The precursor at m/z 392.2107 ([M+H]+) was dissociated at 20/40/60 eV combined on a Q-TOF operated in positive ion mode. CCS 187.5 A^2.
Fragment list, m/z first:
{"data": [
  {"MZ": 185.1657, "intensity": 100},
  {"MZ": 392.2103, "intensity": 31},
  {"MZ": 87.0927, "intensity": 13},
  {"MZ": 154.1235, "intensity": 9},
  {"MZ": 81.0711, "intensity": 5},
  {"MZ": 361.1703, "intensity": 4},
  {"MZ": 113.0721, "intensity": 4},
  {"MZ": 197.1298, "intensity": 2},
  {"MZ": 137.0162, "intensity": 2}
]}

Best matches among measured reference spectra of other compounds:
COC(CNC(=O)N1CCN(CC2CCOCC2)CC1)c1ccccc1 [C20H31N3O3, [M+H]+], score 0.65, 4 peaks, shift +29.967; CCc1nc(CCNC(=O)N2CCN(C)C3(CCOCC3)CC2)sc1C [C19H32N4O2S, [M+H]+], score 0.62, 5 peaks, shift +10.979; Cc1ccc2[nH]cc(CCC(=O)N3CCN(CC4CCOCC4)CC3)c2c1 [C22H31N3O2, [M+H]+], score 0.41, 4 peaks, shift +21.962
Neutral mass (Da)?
391.2027
Empirical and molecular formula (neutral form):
C21H30ClN3O2
Write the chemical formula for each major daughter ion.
361.1703 C20H26ClN2O2+, 185.1657 C10H21N2O+, 154.1235 C9H16NO+, 87.0927 C4H11N2+, 81.0711 C6H9+
Inferred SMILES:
CN1CCN(C(=O)NCC2(c3ccc(Cl)cc3)CC2)CCC12CCOCC2
